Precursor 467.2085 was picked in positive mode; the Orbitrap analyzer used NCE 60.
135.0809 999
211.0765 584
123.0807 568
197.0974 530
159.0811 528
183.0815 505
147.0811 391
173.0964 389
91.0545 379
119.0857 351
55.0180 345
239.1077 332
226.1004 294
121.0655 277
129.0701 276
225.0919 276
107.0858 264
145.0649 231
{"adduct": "[M+H]+", "candidate_formulas": "C16H29F2N8O4P (-1.1 ppm), C28H34O2S2 (+2.6 ppm), C26H23FN8 (-3.7 ppm), C27H30O7 (+4.4 ppm); 112 CHNOPSFCl formulas within 5 ppm", "formula": "C27H30O7", "fragments": "211.0765 C14H11O2+; 197.0974 C14H13O+; 183.0815 C13H11O+; 173.0964 C12H13O+; 159.0811 C11H11O+; 147.0811 C10H11O+; 135.0809 C9H11O+; 123.0807 C8H11O+", "class": "Prenol lipids", "np_class": "Terpenoids; Triterpenoids", "smiles": "COC(=O)CC1C2(C)C3=C(C)C(c4ccoc4)CC3OC2C2OC(=O)C3(C)C=CC(=O)C1(C)C23", "name": "Nimbolide"}
